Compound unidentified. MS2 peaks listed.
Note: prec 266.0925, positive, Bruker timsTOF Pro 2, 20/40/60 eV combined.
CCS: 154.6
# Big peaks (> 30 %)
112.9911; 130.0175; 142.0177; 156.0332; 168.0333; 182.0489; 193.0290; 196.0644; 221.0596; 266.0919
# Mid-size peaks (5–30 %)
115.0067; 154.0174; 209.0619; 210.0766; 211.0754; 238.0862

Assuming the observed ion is [M+H]+, M is 266.0925 - 1.0073 = 265.0852 Da.
With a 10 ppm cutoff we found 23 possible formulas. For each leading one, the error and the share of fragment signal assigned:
C15H11N3O2 +0.4 ppm, 89%
C7H15N5O4S +2.8 ppm, 97%
C10H12ClN7 +3.6 ppm, 97%
C8H8FN9O +6.2 ppm, 90%
C8H16FN5S2 +8.0 ppm, 93%
Equal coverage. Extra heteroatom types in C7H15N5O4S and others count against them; C10H12ClN7 stands (+3.6 ppm, RDBE 8).
Proposed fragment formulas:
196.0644 C9H11ClN3+, loss of CH2N4
168.0333 C7H7ClN3+, loss of C3H6N4
156.0332 C6H7ClN3+, loss of C4H6N4
142.0177 C5H5ClN3+, loss of C5H8N4
112.9911 C4H2ClN2+, loss of C6H11N5
Compound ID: 5-chloro-2-[3-(1H-1,2,3,4-tetrazol-5-yl)piperidin-1-yl]pyrimidine; molecular formula C10H12ClN7; SMILES c1(C2CCCN(c3ncc(Cl)cn3)C2)nnn[nH]1
